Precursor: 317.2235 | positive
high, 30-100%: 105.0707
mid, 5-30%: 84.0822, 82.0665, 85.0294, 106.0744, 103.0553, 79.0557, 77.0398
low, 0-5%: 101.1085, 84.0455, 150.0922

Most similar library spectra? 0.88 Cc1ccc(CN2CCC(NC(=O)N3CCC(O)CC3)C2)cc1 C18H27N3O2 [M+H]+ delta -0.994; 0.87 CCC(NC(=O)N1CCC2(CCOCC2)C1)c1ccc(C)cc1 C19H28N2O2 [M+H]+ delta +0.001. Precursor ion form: [M+H]+. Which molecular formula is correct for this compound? C19H28N2O2. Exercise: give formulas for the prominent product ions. 105.0707 C8H9+, 84.0822 C5H10N+, 82.0665 C5H8N+. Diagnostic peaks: 84.0822 = tetrahydropyridinium (piperidine type), 77.0398 = phenyl. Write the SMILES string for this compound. CCOC1CC1C(=O)NC1CCN(C(C)c2ccccc2)CC1. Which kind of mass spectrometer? Bruker timsTOF Pro 2. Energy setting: 40 eV. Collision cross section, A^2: 181.2.
